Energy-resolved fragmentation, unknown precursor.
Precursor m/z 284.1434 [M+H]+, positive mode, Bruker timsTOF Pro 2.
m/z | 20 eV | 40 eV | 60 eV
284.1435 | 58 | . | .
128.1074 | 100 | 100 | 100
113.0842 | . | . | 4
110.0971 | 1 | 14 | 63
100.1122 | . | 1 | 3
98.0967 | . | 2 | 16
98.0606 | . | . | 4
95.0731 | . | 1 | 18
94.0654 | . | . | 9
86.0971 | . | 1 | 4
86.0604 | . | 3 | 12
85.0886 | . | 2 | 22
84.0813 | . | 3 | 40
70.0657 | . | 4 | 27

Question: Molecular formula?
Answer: C13H21N3O2S
Question: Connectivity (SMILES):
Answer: Cc1nc(NC(=O)CN2CC(C)OC(C)C2)sc1C
